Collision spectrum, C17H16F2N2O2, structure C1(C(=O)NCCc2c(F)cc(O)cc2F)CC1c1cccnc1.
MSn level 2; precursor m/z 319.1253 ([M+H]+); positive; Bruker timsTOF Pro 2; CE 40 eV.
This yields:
91.055 ... 9, 109.045 ... 4, 117.058 ... 10, 118.066 ... 100,
120.081 ... 10, 127.035 ... 5, 128.050 ... 3, 129.051 ... 7,
137.040 ... 4, 146.060 ... 43, 157.046 ... 35, 163.086 ... 4,
319.125 ... 6
CCS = 170.3
